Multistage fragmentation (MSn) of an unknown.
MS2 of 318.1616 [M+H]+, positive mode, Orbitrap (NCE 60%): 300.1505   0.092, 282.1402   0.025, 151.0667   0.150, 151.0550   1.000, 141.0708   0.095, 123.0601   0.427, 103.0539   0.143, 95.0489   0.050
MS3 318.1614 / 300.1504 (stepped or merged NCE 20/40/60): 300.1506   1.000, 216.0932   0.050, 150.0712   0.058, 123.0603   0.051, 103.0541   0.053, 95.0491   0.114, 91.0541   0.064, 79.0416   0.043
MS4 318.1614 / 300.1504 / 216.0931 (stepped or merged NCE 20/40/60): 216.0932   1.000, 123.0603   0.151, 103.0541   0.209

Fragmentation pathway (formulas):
C17H21FN3O2+, minus H2O gives C17H19FN3O+, minus C5H8O gives C12H11FN3+
From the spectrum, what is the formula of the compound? C17H20FN3O2. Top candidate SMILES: Cc1cc(C(=O)Nc2cc(C3CCOCC3)[nH]n2)cc(C)c1F.
